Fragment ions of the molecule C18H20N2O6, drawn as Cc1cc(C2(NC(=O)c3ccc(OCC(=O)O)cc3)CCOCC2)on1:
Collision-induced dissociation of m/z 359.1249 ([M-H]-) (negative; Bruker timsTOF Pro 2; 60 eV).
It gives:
Tall [over 30%]: [92.027 93.035 118.029 119.050 188.072]
Medium [5 to 30%]: [105.035 120.022 120.045 123.056 136.040 218.083 259.085]
